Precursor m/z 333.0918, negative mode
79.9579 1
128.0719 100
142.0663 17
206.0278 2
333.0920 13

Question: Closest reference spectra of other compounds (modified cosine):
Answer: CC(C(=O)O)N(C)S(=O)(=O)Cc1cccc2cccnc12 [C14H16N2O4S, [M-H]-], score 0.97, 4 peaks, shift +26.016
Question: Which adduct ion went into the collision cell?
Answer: [M-H]-
Question: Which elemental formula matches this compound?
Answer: C16H18N2O4S
Question: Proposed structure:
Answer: CC1(C(=O)O)CCCN1S(=O)(=O)Cc1cccc2cccnc12
Question: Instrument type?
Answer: Bruker timsTOF Pro 2
Question: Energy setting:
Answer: 20/40/60 eV combined
Question: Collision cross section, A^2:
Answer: 176.1
